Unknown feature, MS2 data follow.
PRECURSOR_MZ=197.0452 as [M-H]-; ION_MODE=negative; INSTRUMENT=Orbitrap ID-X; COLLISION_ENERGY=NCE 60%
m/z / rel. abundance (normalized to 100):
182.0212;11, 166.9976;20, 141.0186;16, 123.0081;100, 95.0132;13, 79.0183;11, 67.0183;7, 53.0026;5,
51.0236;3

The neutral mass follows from [M-H]- as 197.0452 + 1.0073 = 198.0525 Da.
Filtering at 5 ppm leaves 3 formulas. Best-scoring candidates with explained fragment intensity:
C7H12F2O2S -0.7 ppm, 87%
C9H10O5 -1.8 ppm, 100%
C5H6F4N4 -1.9 ppm, 8%
The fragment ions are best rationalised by C9H10O5 (delta -1.8 ppm, RDBE 5).
The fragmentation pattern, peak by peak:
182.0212 C8H6O5-, loss of a methyl radical (CH3)
166.9976 C7H3O5-, loss of C2H6
141.0186 C6H5O4-, loss of C3H4O
123.0081 C6H3O3-, loss of C3H6O2 (methyl acetate or propionic acid)
95.0132 C5H3O2-, loss of C4H6O3
79.0183 C5H3O-, loss of C4H6O4
Bond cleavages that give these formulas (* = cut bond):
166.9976 *OC(=O)c1cc(O)c(O)c(O*)c1
123.0081 *Oc1cc(*)cc(O)c1O
Where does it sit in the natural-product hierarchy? Shikimates and Phenylpropanoids / Phenolic acids (C6-C1)
Reported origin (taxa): Crinodendron hookerianum, Acer rubrum
Verdict: m3OMG, formula C9H10O5, SMILES COc1cc(C(=O)OC)cc(O)c1O.
